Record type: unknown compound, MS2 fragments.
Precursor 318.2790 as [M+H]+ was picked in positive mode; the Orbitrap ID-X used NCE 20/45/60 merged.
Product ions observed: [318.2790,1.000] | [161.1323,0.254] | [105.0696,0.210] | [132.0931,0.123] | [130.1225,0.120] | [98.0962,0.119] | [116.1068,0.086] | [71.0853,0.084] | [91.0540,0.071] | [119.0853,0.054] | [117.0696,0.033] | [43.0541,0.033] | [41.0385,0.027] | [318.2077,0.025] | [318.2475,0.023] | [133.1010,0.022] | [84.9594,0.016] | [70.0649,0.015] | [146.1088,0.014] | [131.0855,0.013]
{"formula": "C21H35NO", "smiles": "CCC(C)(C)c1ccc(CC(C)CN2CC(C)OC(C)C2)cc1", "name": "Amorolfine"}
